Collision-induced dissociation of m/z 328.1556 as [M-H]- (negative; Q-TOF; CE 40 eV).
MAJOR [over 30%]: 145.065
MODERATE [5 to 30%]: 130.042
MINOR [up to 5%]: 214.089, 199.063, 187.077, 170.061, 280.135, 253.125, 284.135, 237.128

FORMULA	C19H23NO4
SMILES	CCc1ccc2occ(C(=O)NC3CC(O)C34CCOCC4)c2c1
